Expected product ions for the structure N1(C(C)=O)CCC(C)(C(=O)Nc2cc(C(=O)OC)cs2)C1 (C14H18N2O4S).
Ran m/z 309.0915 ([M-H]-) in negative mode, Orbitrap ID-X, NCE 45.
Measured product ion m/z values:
58.0293 (rel. 5)
95.9908 (rel. 10)
114.9852 (rel. 5)
140.0711 (rel. 9)
155.0040 (rel. 42)
156.0118 (rel. 59)
206.0147 (rel. 8)
267.0801 (rel. 100)
